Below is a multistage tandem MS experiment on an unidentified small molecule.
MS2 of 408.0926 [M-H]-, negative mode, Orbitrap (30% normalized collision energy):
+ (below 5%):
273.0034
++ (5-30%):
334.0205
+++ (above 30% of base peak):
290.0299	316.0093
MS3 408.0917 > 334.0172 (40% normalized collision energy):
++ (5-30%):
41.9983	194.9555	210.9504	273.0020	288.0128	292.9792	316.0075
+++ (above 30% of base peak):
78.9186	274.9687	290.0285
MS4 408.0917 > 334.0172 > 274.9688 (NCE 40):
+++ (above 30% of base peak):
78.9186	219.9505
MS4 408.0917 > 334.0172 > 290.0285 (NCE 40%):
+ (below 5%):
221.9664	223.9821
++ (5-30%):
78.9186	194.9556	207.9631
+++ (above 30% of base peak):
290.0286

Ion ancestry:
C18H23BrN3O3- -(C4H10O)-> C14H13BrN3O2- -(C3H7O)-> C11H6BrN3O-
C18H23BrN3O3- -(C4H10O)-> C14H13BrN3O2- -(CO2)-> C13H13BrN3-
{"formula": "C18H24BrN3O3", "smiles": "C(C)(C)(C)OC(=O)N1C2CCC(C2)C1C(=O)Nc1ccc(Br)cc1N"}
